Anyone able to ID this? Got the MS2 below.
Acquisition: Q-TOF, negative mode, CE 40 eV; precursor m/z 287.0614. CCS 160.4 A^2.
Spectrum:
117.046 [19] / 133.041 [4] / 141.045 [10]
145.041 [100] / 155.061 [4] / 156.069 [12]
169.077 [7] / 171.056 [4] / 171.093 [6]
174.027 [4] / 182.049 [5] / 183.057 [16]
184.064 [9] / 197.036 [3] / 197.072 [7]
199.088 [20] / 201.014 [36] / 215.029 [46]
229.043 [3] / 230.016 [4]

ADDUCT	[M-H]-
FORMULA	C13H12N4O2S
SMILES	CCc1nnsc1C(=O)N1CC(=O)Nc2ccccc21
